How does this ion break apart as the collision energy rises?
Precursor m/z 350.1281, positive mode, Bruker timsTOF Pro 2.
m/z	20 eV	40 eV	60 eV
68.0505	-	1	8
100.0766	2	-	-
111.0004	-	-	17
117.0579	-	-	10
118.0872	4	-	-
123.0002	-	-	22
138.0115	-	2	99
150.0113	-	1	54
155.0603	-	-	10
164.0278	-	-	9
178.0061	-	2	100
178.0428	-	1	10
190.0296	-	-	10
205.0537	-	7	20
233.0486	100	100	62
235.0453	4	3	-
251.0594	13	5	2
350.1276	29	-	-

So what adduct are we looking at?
[M+H]+
Elemental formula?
C17H20ClN3O3
Structure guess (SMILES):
CCc1[nH]c(-c2ccc(Cl)cc2)nc1C(=O)N(C)C1COCC1O
What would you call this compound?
2-(4-chlorophenyl)-5-ethyl-N-[(3R,4S)-4-hydroxyoxolan-3-yl]-N-methyl-1H-imidazole-4-carboxamide
